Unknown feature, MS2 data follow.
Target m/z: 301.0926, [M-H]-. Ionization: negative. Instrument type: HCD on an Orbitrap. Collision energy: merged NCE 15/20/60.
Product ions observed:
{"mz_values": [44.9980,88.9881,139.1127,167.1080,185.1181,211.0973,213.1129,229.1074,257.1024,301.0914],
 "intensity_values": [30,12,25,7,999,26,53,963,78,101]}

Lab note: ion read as [M-H]-, so M = 301.0926 + 1.0073 = 302.0999 Da.
Candidates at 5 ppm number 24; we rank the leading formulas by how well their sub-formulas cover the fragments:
C13H18O8 -1.0 ppm, 100%
C11H20F2O5S -0.2 ppm, 99%
C10H18F3N2O3P -2.8 ppm, 96%
Tie-break: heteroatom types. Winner C13H18O8 (-1.0 ppm, RDBE 5); runner-up C11H20F2O5S needs more element kinds.
Candidate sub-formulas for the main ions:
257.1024 C12H17O6-, loss of carbon dioxide (CO2)
229.1074 C11H17O5-, loss of C2O3
213.1129 C11H17O4-, loss of C2O4
185.1181 C10H17O3-, loss of C3O5
44.9980 CHO2-, loss of C12H16O6
Compound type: Carboxylic acids and derivatives / Tetracarboxylic acids and derivatives
The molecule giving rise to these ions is C=C(C(=O)O)C(CCCCCCOC(=O)C(=O)O)C(=O)O (C13H18O8).
